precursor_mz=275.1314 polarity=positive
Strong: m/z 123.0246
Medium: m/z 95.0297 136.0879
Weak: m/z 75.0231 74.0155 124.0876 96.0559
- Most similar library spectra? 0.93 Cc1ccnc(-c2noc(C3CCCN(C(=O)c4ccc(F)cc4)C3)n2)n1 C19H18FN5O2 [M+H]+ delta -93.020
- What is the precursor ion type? [M+H]+
- Deduce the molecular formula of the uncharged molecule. C14H15FN4O
- What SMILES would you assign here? Cc1nnc(CNC(=O)c2ccccc2F)n1C1CC1
- Which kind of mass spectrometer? Bruker timsTOF Pro 2
- Collision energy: 40 eV
- CCS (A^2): 162.2
